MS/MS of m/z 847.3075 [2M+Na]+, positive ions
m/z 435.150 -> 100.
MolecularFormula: C23H22F2N2O3. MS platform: Bruker timsTOF Pro 2. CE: 40 eV. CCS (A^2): 270.1.
